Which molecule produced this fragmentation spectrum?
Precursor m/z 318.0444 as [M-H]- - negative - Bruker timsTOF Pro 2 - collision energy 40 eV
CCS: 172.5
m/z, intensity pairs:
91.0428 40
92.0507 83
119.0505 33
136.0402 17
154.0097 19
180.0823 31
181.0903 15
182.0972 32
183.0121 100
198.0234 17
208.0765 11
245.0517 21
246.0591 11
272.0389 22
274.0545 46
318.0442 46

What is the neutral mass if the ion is [M-H]-? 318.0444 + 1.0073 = 319.0517 Da.
Candidates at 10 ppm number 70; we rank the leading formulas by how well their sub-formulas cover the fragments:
C15H13NO5S +0.7 ppm, 100%
C14H11FN3O3P -1.7 ppm, 91%
C9H14N5O4PS +4.0 ppm, 91%
C12H14FNO6S -2.9 ppm, 90%
Top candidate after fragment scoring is C15H13NO5S at +0.7 ppm with RDBE 10.
So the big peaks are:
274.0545 C14H12NO3S-, loss of carbon dioxide (CO2)
272.0389 C14H10NO3S-, loss of formic acid (or H2O + CO) (CH2O2)
245.0517 C13H11NO2S-, loss of C2HO3
183.0121 C8H7O3S-, loss of C7H5NO2
119.0505 C8H7O-, loss of C7H5NO4S
92.0507 C6H6N-, loss of C9H6O5S
91.0428 C6H5N-, loss of C9H7O5S
These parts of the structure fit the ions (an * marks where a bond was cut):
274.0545 *c1cccc(NS(=O)(=O)c2ccc3c(c2)COC3)c1
272.0389 *c1cccc(NS(=O)(=O)c2ccc3c(c2)COC3)c1
183.0121 *S(=O)(=O)c1ccc2c(c1)COC2
119.0505 *c1ccc2c(c1)COC2
Which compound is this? 3-(1,3-dihydro-2-benzofuran-5-sulfonamido)benzoic acid, C15H13NO5S, SMILES C1OCc2cc(S(=O)(=O)Nc3cccc(C(=O)O)c3)ccc21.
